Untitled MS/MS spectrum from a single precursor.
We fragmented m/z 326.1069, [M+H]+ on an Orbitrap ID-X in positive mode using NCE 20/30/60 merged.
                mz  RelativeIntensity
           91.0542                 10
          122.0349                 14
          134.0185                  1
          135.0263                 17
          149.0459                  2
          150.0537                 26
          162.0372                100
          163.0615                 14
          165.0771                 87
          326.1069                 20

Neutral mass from [M+H]+: 326.1069 - 1.0073 = 325.0996 Da.
Candidate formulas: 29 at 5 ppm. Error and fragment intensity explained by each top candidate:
C16H15N5OS -0.3 ppm, 100%
C10H14F3N5O4 -0.5 ppm, 87%
C8H17ClFN9S -1.2 ppm, 48%
C13H13F2N5O3 +3.0 ppm, 56%
C13H16FN5O2S -3.8 ppm, 100%
Equal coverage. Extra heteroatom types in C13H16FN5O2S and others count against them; C16H15N5OS stands (-0.3 ppm, RDBE 12).
Which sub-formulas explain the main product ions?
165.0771 C7H9N4O+, loss of C9H7NS
163.0615 C7H7N4O+, loss of C9H9NS
162.0372 C9H8NS+, loss of C7H8N4O
150.0537 C6H6N4O+, loss of C10H10NS
122.0349 C5H4N3O+, loss of C11H12N2S
Substructures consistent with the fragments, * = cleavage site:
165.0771 *C(=O)Nc1cnc(N(C)C)nc1
163.0615 *C(=O)Nc1cnc(N(C)C)nc1
162.0372 *c1nc(-c2ccccc2)cs1
122.0349 *C(=O)Nc1cnc(*)nc1
Result: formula C16H15N5OS, SMILES s1cc(-c2ccccc2)nc1C(=O)Nc1cnc(N(C)C)nc1
